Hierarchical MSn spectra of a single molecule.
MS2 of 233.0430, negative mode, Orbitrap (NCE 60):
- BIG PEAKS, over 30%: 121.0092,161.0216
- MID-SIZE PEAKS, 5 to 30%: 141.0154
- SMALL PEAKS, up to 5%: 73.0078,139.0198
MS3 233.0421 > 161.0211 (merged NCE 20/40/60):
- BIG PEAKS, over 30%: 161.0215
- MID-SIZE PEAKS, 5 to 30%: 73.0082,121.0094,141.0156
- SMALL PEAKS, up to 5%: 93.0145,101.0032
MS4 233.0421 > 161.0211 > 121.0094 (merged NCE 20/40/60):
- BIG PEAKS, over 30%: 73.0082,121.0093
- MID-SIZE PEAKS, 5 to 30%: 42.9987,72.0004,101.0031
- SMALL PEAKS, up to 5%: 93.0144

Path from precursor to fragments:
C10H8F3O3- -(FH5O3)-> C10H3F2- -(F2H2)-> C10H-
ADDUCT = [M-H]-
FORMULA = C10H9F3O3
SMILES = CC(Oc1ccc(C(F)(F)F)cc1)C(=O)O
